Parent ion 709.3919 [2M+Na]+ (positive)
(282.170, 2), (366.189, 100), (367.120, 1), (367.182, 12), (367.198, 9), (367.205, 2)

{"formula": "C18H25N5O2", "instrument": "Bruker timsTOF Pro 2", "collision_energy": "60 eV", "ccs": "252.0"}
